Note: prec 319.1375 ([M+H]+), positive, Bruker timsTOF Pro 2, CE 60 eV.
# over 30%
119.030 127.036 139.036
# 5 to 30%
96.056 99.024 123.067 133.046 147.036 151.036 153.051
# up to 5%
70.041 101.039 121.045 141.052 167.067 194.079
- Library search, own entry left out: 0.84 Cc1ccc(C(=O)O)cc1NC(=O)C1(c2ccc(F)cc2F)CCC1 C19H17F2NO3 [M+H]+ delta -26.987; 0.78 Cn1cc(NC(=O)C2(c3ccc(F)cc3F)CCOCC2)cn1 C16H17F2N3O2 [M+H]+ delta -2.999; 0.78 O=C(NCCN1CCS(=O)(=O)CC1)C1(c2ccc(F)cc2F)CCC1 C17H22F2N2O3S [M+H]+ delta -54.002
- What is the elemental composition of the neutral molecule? C16H16F2N4O
- Top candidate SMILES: O=C(N1CCn2ncnc2C1)C1(c2ccc(F)cc2F)CCC1
